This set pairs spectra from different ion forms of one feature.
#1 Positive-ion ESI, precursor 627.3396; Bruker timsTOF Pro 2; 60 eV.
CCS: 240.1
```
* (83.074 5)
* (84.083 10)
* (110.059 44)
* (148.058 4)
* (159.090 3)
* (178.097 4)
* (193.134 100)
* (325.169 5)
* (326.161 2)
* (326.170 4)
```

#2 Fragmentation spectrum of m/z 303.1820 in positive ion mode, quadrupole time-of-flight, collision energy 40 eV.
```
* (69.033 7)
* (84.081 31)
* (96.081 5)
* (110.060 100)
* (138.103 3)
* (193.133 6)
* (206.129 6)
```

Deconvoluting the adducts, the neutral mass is 302.1752 from 627.3396 as [2M+Na]+, 302.1747 from 303.1820 as [M+H]+.
1. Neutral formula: C16H22N4O2
2. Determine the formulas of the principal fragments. from the [2M+Na]+ precursor, 193.134 C11H17N2O+; 178.097 C9H12N3O+; 110.059 C6H8NO+; 84.083 C5H10N+; 83.074 C5H9N+
3. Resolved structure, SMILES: Cc1nc(CN2CCCCC2c2noc(C3CC3)n2)oc1C
4. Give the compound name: 2-(5-cyclopropyl-1,2,4-oxadiazol-3-yl)-1-[(4,5-dimethyl-1,3-oxazol-2-yl)methyl]piperidine
